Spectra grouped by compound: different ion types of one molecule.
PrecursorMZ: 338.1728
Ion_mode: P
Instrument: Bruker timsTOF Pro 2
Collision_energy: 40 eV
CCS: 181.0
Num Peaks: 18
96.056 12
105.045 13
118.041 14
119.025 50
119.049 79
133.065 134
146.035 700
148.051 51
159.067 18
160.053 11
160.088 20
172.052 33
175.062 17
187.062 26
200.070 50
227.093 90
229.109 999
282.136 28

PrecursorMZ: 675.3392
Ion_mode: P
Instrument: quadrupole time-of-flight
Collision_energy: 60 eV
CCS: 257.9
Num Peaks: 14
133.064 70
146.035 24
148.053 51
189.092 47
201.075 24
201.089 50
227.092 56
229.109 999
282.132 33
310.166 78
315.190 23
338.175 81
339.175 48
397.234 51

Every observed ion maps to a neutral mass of 337.1655 from 338.1728 as [M+H]+, 337.1660 from 675.3392 as [2M+H]+.
Question: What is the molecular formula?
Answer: C17H19N7O
Question: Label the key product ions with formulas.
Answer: from the [M+H]+ precursor, 229.109 C12H13N4O+; 227.093 C12H11N4O+; 172.052 C9H6N3O+; 148.051 C7H6N3O+; 146.035 C7H4N3O+
Question: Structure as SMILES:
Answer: O=C(c1ccc2nncn2c1)N1CCCC1Cn1cc(C2CC2)nn1
